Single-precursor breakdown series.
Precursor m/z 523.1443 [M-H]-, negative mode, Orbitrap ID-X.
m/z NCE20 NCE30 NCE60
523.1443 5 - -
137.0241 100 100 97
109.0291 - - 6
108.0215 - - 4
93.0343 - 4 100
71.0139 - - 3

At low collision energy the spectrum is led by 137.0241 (C7H5O3-); at high energy, 93.0343 (C6H5O-) takes over.
fragments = 137.0241 C7H5O3-; 93.0343 C6H5O-
formula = C24H28O13
class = Carbohydrates and carbohydrate conjugates
np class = Terpenoids; Meroterpenoids
smiles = O=C(OCC1(O)COC(OC2C(Oc3ccc(O)cc3)OC(CO)C(O)C2O)C1O)c1ccc(O)cc1
reported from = Myrsine seguinii
